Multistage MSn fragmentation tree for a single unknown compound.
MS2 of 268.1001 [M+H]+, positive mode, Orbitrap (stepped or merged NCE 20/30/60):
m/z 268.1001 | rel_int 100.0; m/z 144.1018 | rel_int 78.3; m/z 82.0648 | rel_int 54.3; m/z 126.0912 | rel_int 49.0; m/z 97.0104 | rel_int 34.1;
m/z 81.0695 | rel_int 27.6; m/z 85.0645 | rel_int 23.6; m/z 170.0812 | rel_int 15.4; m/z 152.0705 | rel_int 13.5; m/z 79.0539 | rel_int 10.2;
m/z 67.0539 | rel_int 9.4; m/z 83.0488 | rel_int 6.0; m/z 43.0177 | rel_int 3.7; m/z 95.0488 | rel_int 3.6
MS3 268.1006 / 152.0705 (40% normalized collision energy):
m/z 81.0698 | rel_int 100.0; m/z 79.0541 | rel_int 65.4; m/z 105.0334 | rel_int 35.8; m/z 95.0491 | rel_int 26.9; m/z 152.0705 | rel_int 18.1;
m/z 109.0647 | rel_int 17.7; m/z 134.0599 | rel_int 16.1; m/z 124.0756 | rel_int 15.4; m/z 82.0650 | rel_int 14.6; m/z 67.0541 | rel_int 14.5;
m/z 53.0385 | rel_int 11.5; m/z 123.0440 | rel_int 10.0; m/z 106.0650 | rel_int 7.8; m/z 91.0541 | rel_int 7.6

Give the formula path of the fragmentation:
C13H18NO3S+, minus C5H8OS gives C8H10NO2+
{"formula": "C13H17NO3S", "smiles": "O=C(O)CC1CCN(C(=O)Cc2cccs2)CC1"}
